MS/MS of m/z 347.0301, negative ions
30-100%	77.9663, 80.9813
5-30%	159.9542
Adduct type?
[M-H]-
Which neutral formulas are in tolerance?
C13H17ClN2O3S2 (+1.3 ppm), C9H10F2N8OS2 (-3.8 ppm), C11H8N8O4S (-4.4 ppm), C15H18Cl2O3S (+5.8 ppm), C10H13ClN6O4S (-9.7 ppm); 139 CHNOPSFCl formulas within 10 ppm
Which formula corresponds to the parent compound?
C13H17ClN2O3S2
Give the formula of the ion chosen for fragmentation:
C13H16ClN2O3S2-
Functional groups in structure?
amide, sulfonamide, thiophene, aryl chloride
Output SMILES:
NS(=O)(=O)c1sc(Cl)cc1C(=O)NCCC1=CCCCC1
Which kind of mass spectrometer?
Bruker timsTOF Pro 2
Which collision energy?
60 eV
Collision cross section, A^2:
174.9
